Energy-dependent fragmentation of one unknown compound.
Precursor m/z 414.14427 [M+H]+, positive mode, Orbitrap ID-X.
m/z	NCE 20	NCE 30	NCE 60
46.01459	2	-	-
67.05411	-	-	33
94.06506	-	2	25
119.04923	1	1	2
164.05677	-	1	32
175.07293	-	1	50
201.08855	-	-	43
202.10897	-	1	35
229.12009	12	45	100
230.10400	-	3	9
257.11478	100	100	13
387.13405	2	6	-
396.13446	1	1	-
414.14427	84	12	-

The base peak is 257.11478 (C12H13N6O+) when the collision energy is low and 229.12009 (C11H13N6+) when it is high.
fragments	257.11478 C12H13N6O+, 229.12009 C11H13N6+, 202.10897 C10H12N5+, 201.08855 C9H9N6+, 175.07293 C7H7N6+, 94.06506 C6H8N+, 67.05411 C5H7+
formula	C19H20ClN7O2
smiles	COc1ccc(Cl)cc1NC(=O)C1CCCN(c2cc(-n3cncn3)ncn2)C1
